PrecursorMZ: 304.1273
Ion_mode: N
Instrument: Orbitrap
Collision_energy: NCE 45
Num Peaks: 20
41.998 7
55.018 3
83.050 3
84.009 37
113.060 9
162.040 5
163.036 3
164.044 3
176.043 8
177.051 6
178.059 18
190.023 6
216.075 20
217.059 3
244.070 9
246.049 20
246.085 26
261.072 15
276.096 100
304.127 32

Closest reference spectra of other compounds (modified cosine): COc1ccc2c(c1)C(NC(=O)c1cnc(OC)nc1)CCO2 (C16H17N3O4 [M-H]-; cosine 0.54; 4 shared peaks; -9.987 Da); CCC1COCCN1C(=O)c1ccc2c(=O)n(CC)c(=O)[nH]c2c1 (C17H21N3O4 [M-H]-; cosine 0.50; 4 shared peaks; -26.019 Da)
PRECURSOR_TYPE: [M-H]-
From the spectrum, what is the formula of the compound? C13H18F3N3O2
Assigned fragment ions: 276.096 C11H13F3N3O2-; 246.049 C9H7F3N3O2-; 216.075 C9H9F3N3-
Which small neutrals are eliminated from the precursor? C2H4 (ethylene) to 276.096
Resolved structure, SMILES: COCC1(C(=O)Nc2c(C)c(C(F)(F)F)nn2C)CCC1
